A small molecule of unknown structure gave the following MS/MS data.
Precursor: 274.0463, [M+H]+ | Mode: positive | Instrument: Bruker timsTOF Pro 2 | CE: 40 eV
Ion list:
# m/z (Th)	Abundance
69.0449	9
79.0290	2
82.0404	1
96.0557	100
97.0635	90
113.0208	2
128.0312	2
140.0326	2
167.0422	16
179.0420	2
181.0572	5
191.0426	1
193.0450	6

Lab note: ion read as [M+H]+, so M = 274.0463 - 1.0073 = 273.0390 Da.
36 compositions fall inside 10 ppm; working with C10H9F2N3O2S (+2.5 ppm; RDBE 7).
Product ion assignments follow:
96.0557 C4H6N3+, loss of C6H4F2O2S
69.0449 C3H5N2+, loss of C7H5F2NO2S
Fragmentation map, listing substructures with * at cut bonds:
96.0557 *Nc1ccn(C)n1
69.0449 *c1ccn(*)n1
Match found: C10H9F2N3O2S / Cn1ccc(NS(=O)(=O)c2ccc(F)c(F)c2)n1
